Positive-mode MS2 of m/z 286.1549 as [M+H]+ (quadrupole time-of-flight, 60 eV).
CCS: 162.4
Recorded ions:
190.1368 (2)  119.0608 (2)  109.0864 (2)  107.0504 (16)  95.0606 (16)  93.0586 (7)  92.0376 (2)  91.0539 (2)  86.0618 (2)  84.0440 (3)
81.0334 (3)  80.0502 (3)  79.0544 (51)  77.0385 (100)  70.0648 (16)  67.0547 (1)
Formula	C16H19N3O2
Smiles	Cn1cc(C2CCCN2C(=O)C2CC2c2ccco2)cn1
